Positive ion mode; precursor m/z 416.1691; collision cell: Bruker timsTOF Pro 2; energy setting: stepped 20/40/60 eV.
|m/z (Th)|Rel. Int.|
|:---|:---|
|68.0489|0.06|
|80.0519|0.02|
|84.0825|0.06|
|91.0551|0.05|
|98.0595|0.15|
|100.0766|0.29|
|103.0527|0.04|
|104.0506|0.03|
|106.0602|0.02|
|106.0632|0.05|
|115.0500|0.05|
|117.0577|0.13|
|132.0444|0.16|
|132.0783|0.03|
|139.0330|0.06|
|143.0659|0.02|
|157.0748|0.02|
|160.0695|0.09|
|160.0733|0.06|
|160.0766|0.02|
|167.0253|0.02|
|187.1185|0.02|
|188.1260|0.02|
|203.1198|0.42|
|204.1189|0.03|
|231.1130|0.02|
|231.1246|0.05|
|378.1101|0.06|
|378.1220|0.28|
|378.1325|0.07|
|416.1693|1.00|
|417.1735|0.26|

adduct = [M+Na]+
formula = C21H23N5O3
fragments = 203.1198 C12H15N2O+; 132.0444 C8H6NO+; 117.0577 C8H7N+; 106.0632 C5H9NNa+; 100.0766 C5H10NO+; 98.0595 C5H8NO+; 84.0825 C5H10N+; 68.0489 C4H6N+
smiles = CCN(C(=O)c1cc(Cn2cc(C)cn2)on1)C1CCN(c2ccccc2)C1=O
